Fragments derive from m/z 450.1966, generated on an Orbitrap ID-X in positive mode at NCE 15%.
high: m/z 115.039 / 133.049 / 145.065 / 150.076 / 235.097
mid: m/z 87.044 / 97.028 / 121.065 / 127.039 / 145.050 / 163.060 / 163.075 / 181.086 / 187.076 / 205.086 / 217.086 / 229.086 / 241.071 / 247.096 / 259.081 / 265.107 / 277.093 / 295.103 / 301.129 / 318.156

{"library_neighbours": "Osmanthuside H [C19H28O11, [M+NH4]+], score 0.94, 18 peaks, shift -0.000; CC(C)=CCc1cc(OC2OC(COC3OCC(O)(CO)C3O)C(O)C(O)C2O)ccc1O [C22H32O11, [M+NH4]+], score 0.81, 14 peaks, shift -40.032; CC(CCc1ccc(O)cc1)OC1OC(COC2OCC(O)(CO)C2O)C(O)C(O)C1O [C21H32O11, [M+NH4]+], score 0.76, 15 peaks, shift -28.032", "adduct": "[M+NH4]+", "formula": "C19H28O11", "precursor_ion": "C19H32NO11+", "class": "Carbohydrates and carbohydrate conjugates", "np_class": "Shikimates and Phenylpropanoids / Phenylethanoids (C6-C2) / Phenylethanoids", "name": "Darendoside A", "smiles": "OCC1OC(OCCc2ccc(O)cc2)C(OC2OCC(O)(CO)C2O)C(O)C1O", "main_family": "Lamiaceae"}
